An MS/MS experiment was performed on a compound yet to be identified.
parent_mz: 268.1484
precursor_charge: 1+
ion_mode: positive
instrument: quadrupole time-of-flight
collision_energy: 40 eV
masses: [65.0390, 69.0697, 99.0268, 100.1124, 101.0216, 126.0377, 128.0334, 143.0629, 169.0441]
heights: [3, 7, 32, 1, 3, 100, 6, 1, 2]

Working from [M+H]+: M = 268.1484 - 1.0073 = 267.1411 Da.
Within 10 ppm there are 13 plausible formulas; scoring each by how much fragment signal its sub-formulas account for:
C13H21N3OS +2.2 ppm, 95%
C8H16F3N7 -3.0 ppm, 31%
C10H19F2N3O3 +6.3 ppm, 93%
C9H21N3O6 -7.2 ppm, 71%
Coverage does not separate C13H21N3OS from C10H19F2N3O3; the formula is C13H21N3OS (+2.2 ppm, RDBE 5).
How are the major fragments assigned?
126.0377 C6H8NS+, loss of C7H14N2O
69.0697 C5H9+, loss of C8H13N3OS
65.0390 C5H5+, loss of C8H17N3OS
It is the C13H21N3OS compound drawn as s1c(CC)cnc1CNC(=O)N(C)C(C)C1CC1.
Isomeric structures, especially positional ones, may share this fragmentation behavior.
